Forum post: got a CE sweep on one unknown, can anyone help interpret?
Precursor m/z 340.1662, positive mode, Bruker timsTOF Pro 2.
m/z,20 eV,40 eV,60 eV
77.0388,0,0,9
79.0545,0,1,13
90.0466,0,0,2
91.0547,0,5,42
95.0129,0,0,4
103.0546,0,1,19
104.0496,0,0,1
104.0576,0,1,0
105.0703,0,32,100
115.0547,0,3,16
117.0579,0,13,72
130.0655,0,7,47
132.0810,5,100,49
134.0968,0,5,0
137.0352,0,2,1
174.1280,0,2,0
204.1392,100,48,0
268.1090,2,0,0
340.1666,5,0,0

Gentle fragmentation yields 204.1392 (C13H18NO+) as the main ion, while stronger fragmentation makes 105.0703 (C8H9+) the main ion.
Note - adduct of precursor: [M+H]+
Q: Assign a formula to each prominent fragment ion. 204.1392 C13H18NO+; 132.0810 C9H10N+; 130.0655 C9H8N+; 117.0579 C8H7N+; 115.0547 C9H7+; 105.0703 C8H9+; 103.0546 C8H7+; 91.0547 C7H7+
Which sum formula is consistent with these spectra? C19H21N3O3
2D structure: CC1(C)COC(c2ccccc2)CN1Cc1nnc(-c2ccco2)o1
Known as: 4-{[5-(furan-2-yl)-1,3,4-oxadiazol-2-yl]methyl}-5,5-dimethyl-2-phenylmorpholine
